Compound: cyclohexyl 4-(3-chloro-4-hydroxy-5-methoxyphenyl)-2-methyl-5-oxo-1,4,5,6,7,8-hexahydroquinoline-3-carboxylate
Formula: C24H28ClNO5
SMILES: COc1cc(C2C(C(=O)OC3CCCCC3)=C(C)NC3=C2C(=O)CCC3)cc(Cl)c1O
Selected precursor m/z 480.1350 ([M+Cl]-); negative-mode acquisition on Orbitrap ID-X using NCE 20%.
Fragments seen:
{154.989, 6} "C7H4ClO2-"; {192.963, 48}; {286.143, 34}; {444.156, 100} "C24H27ClNO5-"
